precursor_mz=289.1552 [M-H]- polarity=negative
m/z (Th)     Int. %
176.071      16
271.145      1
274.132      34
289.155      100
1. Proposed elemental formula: C16H22N2O3
2. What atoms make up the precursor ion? C16H21N2O3-
3. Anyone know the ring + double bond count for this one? 7
4. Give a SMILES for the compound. COc1cc(C)c(NC(=O)C2CCCC(=O)N2)c(C)c1C
5. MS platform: Orbitrap ID-X
6. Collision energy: NCE 20%
